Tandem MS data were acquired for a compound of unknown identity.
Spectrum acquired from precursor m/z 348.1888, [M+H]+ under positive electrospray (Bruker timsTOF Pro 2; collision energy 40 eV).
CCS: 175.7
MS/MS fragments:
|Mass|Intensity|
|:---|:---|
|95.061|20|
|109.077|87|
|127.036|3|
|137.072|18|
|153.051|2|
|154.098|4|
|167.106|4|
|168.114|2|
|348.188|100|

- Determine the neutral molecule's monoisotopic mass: 347.1809
- Write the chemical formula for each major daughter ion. 167.106 C8H13N3O+, 137.072 C7H9N2O+, 95.061 C5H7N2+
- Formula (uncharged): C19H23F2N3O
- How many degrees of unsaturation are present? 9
- Which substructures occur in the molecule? amide, benzene ring, imidazole, aryl fluoride
- Which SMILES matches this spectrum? c1cc(F)c(F)c(C2(CNC(=O)CCc3cncn3C)CCCC2)c1
- Name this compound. N-{[1-(2,3-difluorophenyl)cyclopentyl]methyl}-3-(1-methyl-1H-imidazol-5-yl)propanamide
